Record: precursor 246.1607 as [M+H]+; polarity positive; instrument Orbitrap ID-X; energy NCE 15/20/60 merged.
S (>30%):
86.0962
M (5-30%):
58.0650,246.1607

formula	C14H19N3O
fragments	86.0962 C5H12N+, 58.0650 C3H8N+
class	Oxadiazoles
smiles	CCN(CC)CCc1nc(-c2ccccc2)no1
name	Oxolamine
